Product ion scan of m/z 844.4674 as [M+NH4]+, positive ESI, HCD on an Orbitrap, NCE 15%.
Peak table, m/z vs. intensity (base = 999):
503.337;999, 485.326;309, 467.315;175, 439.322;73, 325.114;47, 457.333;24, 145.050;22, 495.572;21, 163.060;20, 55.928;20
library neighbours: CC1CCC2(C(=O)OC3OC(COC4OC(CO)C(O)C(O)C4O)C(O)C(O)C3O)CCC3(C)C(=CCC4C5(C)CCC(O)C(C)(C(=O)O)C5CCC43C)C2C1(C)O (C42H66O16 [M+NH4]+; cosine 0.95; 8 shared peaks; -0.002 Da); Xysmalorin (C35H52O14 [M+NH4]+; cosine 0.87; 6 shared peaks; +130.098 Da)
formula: C42H66O16
precursor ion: C42H70NO16+
fragments: 503.337 C30H47O6+, 485.326 C30H45O5+, 467.315 C30H43O4+
class: Triterpenoids
smiles: C1(O)C2C3=CCC4C5(C)CCC(O)C(C)(C(=O)O)C5CCC4(C)C3(C)CCC2(C(=O)OC2OC(COC3OC(CO)C(O)C(O)C3O)C(O)C(O)C2O)CCC1(C)C
